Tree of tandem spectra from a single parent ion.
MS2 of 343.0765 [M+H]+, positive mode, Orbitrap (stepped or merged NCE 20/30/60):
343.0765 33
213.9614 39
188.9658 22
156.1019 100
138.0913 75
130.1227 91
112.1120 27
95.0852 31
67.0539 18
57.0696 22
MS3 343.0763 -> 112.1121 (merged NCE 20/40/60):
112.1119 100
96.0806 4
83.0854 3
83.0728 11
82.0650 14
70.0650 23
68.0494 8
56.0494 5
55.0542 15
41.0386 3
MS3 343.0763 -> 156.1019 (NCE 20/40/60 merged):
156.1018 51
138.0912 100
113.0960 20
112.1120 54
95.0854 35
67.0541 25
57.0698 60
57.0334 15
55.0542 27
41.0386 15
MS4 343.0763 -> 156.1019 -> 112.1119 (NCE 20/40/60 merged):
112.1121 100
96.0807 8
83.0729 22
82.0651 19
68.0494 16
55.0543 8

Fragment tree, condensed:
C13H20BrN4O2+ -(C6H6BrN3O2)-> C7H14N+
C13H20BrN4O2+ -(C5H6BrN3)-> C8H14NO2+ -(CO2)-> C7H14N+
{"formula": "C13H19BrN4O2", "smiles": "CC1(C)CN(C(=O)NCc2ncc(Br)cn2)CCC1O"}
